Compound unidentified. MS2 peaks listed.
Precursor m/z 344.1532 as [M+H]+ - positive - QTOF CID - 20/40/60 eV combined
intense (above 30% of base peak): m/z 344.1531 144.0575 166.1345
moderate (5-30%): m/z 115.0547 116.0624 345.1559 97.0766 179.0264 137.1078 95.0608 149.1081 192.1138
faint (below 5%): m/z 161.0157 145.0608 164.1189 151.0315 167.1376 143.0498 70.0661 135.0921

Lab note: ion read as [M+H]+, so M = 344.1532 - 1.0073 = 343.1459 Da.
Accurate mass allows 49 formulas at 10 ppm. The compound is C19H22ClN3O (+2.3 ppm, 10 rings plus double bonds).
Peak-by-peak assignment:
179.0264 C10H8ClO+, loss of C9H15N3
166.1345 C9H16N3+, loss of C10H7ClO
137.1078 C8H13N2+, loss of C11H10ClNO
116.0624 C9H8+, loss of C10H15ClN3O
115.0547 C9H7+, loss of C10H16ClN3O
97.0766 C5H9N2+, loss of C14H14ClNO
95.0608 C5H7N2+, loss of C14H16ClNO
The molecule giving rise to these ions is Cc1cc(C2CCCN(C(=O)C3CC3c3cccc(Cl)c3)C2)n[nH]1 (C19H22ClN3O).
